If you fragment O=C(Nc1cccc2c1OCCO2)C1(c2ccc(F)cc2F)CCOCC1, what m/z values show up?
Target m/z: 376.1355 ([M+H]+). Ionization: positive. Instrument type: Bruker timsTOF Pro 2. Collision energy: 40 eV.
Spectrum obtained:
127.036 : 100%
167.068 : 89%
153.052 : 57%
141.052 : 43%
197.078 : 36%
179.067 : 21%
152.072 : 13%
139.036 : 12%
164.043 : 9%
169.047 : 6%
169.083 : 4%
141.015 : 3%
Collision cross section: 178.6
